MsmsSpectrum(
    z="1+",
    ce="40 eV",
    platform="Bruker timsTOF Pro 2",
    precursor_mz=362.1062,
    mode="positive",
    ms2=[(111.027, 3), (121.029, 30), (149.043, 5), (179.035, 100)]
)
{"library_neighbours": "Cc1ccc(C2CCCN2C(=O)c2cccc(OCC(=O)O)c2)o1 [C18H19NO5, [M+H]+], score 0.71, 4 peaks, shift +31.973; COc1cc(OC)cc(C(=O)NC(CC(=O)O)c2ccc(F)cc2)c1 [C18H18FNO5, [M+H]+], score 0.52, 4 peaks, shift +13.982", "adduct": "[M+H]+", "neutral_mass": "361.0984", "formula": "C18H19NO5S", "fragments": "179.035 C9H7O4+, 149.043 C9H9S+, 121.029 C7H5O2+", "smiles": "CC1(CNC(=O)c2ccc(OCC(=O)O)cc2)OCCc2sccc21"}
